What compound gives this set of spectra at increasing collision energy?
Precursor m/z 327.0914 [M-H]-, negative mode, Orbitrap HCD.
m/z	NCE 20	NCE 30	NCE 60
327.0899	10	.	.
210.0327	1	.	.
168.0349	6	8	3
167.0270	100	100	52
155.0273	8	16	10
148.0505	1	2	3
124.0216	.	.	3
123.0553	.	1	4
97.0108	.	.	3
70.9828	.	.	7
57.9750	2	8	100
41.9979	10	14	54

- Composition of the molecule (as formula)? C16H16N4O2S
- Predicted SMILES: Cc1ccc(-c2noc(CSc3nc(=O)c(C)c(C)[nH]3)n2)cc1
